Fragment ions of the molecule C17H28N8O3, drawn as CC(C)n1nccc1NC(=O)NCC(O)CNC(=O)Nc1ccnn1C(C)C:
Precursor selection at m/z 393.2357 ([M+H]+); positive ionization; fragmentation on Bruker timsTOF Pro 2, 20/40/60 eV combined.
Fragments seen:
110.035	999	C4H4N3O+
152.082	604	C7H10N3O+
91.087	513	C3H11N2O+
242.162	191	C10H20N5O2+
74.060	109	C3H8NO+
84.056	84	C3H6N3+
82.040	49	C3H4N3+
126.103	27	C6H12N3+
Collision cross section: 200.7
